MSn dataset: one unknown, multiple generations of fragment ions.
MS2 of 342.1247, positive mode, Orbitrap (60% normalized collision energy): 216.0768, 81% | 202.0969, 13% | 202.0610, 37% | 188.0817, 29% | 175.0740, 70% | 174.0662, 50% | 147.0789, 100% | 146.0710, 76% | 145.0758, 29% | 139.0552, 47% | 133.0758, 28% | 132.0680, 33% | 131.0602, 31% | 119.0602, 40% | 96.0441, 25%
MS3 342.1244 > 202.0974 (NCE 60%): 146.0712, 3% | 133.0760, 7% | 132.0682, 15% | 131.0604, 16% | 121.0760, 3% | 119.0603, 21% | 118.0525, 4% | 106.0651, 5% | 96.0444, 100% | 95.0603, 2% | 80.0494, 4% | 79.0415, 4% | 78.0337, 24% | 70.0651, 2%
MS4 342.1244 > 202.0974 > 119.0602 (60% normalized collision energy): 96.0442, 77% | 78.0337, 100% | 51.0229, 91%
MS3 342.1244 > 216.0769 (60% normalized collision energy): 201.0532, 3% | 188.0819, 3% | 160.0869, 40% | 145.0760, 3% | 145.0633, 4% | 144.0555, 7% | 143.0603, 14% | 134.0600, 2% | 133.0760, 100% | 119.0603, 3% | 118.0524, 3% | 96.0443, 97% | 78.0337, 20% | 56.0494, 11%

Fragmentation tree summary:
C18H17FN3O3+ -(C7H5FO2)-> C11H12N3O+ -(C4H5NO)-> C7H7N2+
C18H17FN3O3+ -(C7H7FO)-> C11H10N3O2+
1. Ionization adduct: [M+H]+
2. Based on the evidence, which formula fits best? C18H16FN3O3
3. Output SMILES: Cc1nc2ccccn2c(=O)c1NC(=O)C(C)Oc1ccccc1F
